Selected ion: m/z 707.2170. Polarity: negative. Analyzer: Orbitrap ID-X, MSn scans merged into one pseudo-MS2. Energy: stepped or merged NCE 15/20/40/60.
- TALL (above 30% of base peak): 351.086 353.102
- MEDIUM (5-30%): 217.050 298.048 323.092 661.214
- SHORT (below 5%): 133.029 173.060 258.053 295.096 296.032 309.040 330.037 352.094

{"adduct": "[M+HCOO]-", "neutral_mass": "662.2211", "formula": "C32H38O15", "fragments": "353.102 C20H17O6-, 351.086 C20H15O6-, 323.092 C19H15O5-", "name": "Epimedoside A", "smiles": "CC(C)=CCc1c(OC2OC(CO)C(O)C(O)C2O)cc(O)c2c(=O)c(OC3OC(C)C(O)C(O)C3O)c(-c3ccc(O)cc3)oc12", "main_genus": "Epimedium"}
